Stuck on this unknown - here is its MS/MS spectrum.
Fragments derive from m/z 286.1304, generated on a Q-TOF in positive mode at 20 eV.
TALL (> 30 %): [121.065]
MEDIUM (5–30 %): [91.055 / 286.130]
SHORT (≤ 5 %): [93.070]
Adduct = [M+H]+
Neutral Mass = 285.1226
Diagnostic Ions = 91.055 = benzyl/tropylium
Formula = C14H15N5O2
Groups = methoxy, benzene ring, pyrazole, pyrimidine
Smiles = COc1ccccc1CN(C)c1nc(=O)c2cn[nH]c2[nH]1
